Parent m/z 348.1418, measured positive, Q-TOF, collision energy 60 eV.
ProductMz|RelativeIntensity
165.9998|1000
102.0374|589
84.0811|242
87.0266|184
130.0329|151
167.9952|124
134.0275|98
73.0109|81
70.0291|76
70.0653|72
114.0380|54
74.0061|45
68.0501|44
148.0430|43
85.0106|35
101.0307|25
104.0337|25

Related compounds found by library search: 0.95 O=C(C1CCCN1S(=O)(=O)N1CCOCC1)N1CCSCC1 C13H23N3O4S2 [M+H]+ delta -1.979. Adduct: [M+H]+. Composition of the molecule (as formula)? C14H25N3O3S2. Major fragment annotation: 134.0275 C4H8NO2S+; 130.0329 C5H8NOS+; 102.0374 C4H8NS+; 87.0266 C4H7S+; 84.0811 C5H10N+; 73.0109 C3H5S+; 70.0653 C4H8N+; 70.0291 C3H4NO+. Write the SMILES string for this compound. O=C(C1CCCN1S(=O)(=O)N1CCCCC1)N1CCSCC1.
